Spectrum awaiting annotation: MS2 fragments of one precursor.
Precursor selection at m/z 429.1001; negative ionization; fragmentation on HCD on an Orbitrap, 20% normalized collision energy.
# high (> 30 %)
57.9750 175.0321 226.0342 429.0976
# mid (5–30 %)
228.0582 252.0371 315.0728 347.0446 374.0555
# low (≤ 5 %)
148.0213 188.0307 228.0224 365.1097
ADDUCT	[M-H]-
PRECURSOR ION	C21H16F3N4OS-
FORMULA	C21H17F3N4OS
GROUPS	amide; benzene ring; imidazole; trifluoromethyl
SMILES	CCc1nn2c(CNC(=O)c3ccc(C(F)(F)F)cc3)c(-c3ccccc3)nc2s1
NAME	N-({2-ETHYL-6-PHENYLIMIDAZO[2,1-B][1,3,4]THIADIAZOL-5-YL}METHYL)-4-(TRIFLUOROMETHYL)BENZAMIDE
